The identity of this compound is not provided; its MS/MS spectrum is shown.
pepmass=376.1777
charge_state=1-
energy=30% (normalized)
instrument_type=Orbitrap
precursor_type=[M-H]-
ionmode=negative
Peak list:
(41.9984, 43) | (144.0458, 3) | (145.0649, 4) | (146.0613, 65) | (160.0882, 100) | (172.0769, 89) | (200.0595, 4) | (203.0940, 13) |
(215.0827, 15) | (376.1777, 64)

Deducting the [M-H]- adduct from the precursor gives 376.1777 + 1.0073 = 377.1850 Da.
Of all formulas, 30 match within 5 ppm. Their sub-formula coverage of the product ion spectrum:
C21H23N5O2 -0.5 ppm, 100%
C18H24FN5O3 -3.6 ppm, 100%
C19H28N3O3P -4.9 ppm, 96%
Coverage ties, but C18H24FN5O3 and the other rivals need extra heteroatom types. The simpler C21H23N5O2 is right (-0.5 ppm; RDBE 13).
Taking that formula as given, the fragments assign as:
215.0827 C12H11N2O2-, loss of C9H11N3
203.0940 C10H11N4O-, loss of C11H11NO
200.0595 C11H8N2O2-, loss of C10H14N3
172.0769 C11H10NO-, loss of C10H12N4O
160.0882 C9H10N3-, loss of C12H12N2O2
146.0613 C9H8NO-, loss of C12H14N4O
41.9984 CNO-, loss of C20H22N4O; cyanate
Which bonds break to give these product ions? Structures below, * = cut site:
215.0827 *C(=O)NC(C)c1ccc2c(c1)CCC(=O)N2
203.0940 *NC(=O)c1cc2c(C)nn(C)c2nc1C
200.0595 *C(=O)NC(*)c1ccc2c(c1)CCC(=O)N2
172.0769 *C(C)c1ccc2c(c1)CCC(=O)N2
We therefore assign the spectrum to Cc1nc2c(cc1C(=O)NC(C)c1ccc3c(c1)CCC(=O)N3)c(C)nn2C, a compound of formula C21H23N5O2.
